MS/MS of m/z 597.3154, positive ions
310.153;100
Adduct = [2M+Na]+
Formula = C16H21N3O2
Fragments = 310.153 C16H21N3NaO2+
Instrument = Bruker timsTOF Pro 2
Collision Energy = 40 eV
Ccs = 246.7
